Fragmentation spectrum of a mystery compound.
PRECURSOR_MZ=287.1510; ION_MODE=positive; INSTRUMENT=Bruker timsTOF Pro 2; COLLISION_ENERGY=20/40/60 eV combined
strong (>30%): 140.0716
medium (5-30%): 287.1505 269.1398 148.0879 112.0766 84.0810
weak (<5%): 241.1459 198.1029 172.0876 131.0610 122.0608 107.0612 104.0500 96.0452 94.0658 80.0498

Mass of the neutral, [M+H]+ basis: 287.1510 - 1.0073 = 286.1437 Da
Accurate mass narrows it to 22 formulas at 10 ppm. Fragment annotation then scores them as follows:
C12H19FN4O3 -1.4 ppm, 99%
C15H18N4O2 +2.6 ppm, 100%
C13H23N2O3P -3.2 ppm, 99%
C14H23ClN2O2 -3.8 ppm, 98%
C12H22N4O2S -9.2 ppm, 97%
Fragment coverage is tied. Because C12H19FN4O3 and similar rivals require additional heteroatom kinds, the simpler C15H18N4O2 is chosen (+2.6 ppm; RDBE 9).
Explaining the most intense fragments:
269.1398 C15H17N4O+, loss of water (H2O)
148.0879 C8H10N3+, loss of C7H9NO2
140.0716 C7H10NO2+, loss of C8H9N3
122.0608 C7H8NO+, loss of C8H11N3O
112.0766 C6H10NO+, loss of C9H9N3O
84.0810 C5H10N+, loss of C10H9N3O2
Taken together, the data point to N-(3-methyl-1H-indazol-6-yl)-2-(1-methyl-2-oxopyrrolidin-3-yl)acetamide (C15H18N4O2; Cc1n[nH]c2cc(NC(=O)CC3CCN(C)C3=O)ccc12).
